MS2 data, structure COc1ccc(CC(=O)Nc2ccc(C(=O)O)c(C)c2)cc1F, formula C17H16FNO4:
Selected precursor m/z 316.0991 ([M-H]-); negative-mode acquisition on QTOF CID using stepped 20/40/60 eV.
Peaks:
(316.1001,94)(C17H15FNO4-)  (272.1101,40)(C16H15FNO2-)  (252.1032,9)(C16H14NO2-)  (242.0992,30)(C15H13FNO-)  (237.0798,21)(C15H11NO2-)  (222.0928,58)(C15H12NO-)  (180.0827,3)  (179.0870,2)  (176.0349,7)(C9H6NO3-)  (165.0357,10)(C9H6FO2-)
(150.0125,18)(C8H3FO2-)  (135.0251,100)(C8H4FO-)  (132.0457,4)(C8H6NO-)  (124.0325,18)(C7H5FO-)  (122.0171,2)(C7H3FO-)  (115.0186,5)(C8H3O-)  (109.0460,6)(C7H6F-)  (106.0669,43)  (89.0401,5)(C7H5-)
Ion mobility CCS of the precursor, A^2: 168.7
